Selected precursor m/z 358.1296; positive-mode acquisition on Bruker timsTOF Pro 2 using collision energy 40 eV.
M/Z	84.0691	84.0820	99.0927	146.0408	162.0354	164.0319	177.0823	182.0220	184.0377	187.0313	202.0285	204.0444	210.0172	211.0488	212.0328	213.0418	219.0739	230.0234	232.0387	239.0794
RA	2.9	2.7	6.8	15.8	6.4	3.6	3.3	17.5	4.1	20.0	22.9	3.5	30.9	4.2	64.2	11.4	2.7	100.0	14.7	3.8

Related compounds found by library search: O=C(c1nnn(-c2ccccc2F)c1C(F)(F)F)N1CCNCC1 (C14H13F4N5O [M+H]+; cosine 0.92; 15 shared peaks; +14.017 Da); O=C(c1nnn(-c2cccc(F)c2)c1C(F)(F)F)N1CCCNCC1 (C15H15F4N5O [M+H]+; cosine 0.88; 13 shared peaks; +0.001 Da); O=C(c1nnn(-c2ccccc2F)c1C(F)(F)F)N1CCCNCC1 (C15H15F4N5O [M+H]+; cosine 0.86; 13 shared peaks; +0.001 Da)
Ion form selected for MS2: [M+H]+
Which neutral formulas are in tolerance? C15H15F4N5O (+2.9 ppm), C10H18F3N7O2S (+8.0 ppm), C13H24ClNO8 (+9.2 ppm); 72 CHNOPSFCl formulas within 10 ppm
Elemental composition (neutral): C15H15F4N5O
Note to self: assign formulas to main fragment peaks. 99.0927 C5H11N2+
Neutral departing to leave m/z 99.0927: C10H5F4N3O
Can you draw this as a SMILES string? CC1CN(C(=O)c2nnn(-c3cccc(F)c3)c2C(F)(F)F)CCN1
